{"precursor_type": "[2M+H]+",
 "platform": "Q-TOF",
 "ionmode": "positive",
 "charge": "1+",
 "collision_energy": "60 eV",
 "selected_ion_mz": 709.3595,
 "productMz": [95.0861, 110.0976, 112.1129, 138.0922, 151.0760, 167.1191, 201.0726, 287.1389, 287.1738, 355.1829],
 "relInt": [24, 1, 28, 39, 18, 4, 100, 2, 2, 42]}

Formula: C18H24F2N2O3
Fragments: 355.1829 C18H25F2N2O3+, 201.0726 C10H11F2O2+, 112.1129 C7H14N+, 95.0861 C7H11+
Name: N-{[4-(difluoromethoxy)-3-ethoxyphenyl]methyl}-2-azaspiro[3.4]octane-2-carboxamide
Smiles: CCOc1cc(CNC(=O)N2CC3(CCCC3)C2)ccc1OC(F)F
